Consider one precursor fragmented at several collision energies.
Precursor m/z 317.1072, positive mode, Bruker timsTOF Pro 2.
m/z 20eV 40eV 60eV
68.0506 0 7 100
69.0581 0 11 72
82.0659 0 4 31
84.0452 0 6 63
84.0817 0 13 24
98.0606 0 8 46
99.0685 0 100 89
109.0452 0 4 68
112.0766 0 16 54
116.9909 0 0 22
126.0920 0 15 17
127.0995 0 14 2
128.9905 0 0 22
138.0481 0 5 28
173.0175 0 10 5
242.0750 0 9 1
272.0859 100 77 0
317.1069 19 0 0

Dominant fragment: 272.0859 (C13H16ClFNO2+) at low energy, 68.0506 (C4H6N+) at high energy.
What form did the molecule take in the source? [M+H]+
Write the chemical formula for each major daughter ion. 272.0859 C13H16ClFNO2+, 128.9905 C6H3ClF+, 127.0995 C7H13NO+, 126.0920 C7H12NO+, 116.9909 C5H3ClF+, 112.0766 C6H10NO+, 109.0452 C7H6F+, 99.0685 C5H9NO+
Which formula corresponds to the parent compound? C14H18ClFN2O3
Top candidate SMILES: CC1OCCN(CCOc2ccc(F)cc2Cl)C1C(N)=O
Proper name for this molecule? (2R,3S)-4-[2-(2-chloro-4-fluorophenoxy)ethyl]-2-methylmorpholine-3-carboxamide
